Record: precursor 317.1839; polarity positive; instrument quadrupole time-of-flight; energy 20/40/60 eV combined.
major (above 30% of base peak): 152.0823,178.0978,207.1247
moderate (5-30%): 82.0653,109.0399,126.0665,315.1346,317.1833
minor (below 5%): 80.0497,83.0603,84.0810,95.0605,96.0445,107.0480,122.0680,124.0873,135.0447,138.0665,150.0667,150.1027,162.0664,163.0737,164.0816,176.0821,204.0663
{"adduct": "[M+H]+", "formula": "C14H20N8O", "smiles": "COc1ccnc(N2CCN(Cc3nnnn3C3CC3)CC2)n1"}
